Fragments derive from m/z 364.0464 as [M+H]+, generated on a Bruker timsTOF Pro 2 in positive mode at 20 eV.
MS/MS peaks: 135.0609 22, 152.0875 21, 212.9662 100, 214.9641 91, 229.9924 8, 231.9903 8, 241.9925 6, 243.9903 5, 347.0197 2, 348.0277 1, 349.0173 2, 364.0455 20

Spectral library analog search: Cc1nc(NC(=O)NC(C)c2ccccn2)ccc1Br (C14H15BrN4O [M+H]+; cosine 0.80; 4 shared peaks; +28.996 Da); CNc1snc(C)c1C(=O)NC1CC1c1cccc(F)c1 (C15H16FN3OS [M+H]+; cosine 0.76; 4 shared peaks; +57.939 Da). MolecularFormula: C16H15BrFN3O. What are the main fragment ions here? 212.9662 C7H6BrN2O+; 152.0875 C9H11FN+; 135.0609 C9H8F+. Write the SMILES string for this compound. O=C(NC1CC1c1cccc(F)c1)c1[nH]nc(C2CC2)c1Br.
